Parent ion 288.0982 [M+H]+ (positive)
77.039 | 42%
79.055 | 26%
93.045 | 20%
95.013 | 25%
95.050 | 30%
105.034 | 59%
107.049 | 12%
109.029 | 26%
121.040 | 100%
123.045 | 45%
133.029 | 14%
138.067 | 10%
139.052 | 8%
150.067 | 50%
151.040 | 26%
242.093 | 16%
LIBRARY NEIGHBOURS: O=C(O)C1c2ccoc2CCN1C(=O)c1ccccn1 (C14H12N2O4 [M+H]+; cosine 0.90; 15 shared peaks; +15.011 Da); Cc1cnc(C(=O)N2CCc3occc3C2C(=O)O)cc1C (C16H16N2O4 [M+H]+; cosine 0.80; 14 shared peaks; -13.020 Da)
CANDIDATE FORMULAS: C14H13N3O4 (+1.1 ppm), C12H15F2N3OS (+1.9 ppm), C17H12F3N (-4.4 ppm), C13H18ClNO4 (-5.3 ppm), C12H18FN3S2 (-5.9 ppm); 35 CHNOPSFCl formulas within 10 ppm
FORMULA: C14H13N3O4
FRAGMENTS: 151.040 C8H7O3+, 150.067 C7H8N3O+, 123.045 C7H7O2+, 121.040 C6H5N2O+, 105.034 C7H5O+, 95.050 C6H7O+, 79.055 C6H7+, 77.039 C6H5+
SMILES: c1cc2c(o1)CCN(C(=O)c1ccc(C)nn1)C2C(=O)O
INSTRUMENT: Bruker timsTOF Pro 2
COLLISION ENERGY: 40 eV
CCS: 161.5
